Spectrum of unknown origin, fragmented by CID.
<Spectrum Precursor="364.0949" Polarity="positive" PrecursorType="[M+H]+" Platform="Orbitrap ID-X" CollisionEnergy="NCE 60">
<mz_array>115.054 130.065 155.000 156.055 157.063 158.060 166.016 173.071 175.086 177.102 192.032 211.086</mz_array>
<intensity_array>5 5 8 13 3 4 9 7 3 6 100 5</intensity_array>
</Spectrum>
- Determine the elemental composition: C19H14ClN5O
- In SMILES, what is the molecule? N#Cc1cnc(N2CC(n3nc(-c4ccccc4)ccc3=O)C2)c(Cl)c1
